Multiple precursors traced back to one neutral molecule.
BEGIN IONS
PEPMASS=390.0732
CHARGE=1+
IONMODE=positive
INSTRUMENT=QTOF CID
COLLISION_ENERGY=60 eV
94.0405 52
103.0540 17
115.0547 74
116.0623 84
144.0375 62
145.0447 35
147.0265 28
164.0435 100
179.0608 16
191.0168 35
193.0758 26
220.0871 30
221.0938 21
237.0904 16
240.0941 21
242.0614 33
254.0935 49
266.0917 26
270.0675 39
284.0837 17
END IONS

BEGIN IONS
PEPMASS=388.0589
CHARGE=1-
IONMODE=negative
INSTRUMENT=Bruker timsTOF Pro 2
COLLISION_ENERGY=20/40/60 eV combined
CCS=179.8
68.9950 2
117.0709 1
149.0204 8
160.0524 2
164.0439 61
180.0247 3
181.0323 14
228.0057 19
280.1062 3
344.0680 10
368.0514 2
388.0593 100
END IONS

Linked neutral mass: 389.0659 from 390.0732 as [M+H]+, 389.0662 from 388.0589 as [M-H]-
Formula: C15H14F3N3O4S
Fragments: from the [M-H]- precursor, 344.0680 C14H13F3N3O2S-, 228.0057 C5H5F3N3O2S-, 164.0439 C5H5F3N3-
Smiles: N(c1cn(C)nc1C(F)(F)F)S(=O)(=O)c1cc(C(=O)O)cc2c1CCC2
Name: 7-{[1-methyl-3-(trifluoromethyl)-1H-pyrazol-4-yl]sulfamoyl}-2,3-dihydro-1H-indene-5-carboxylic acid
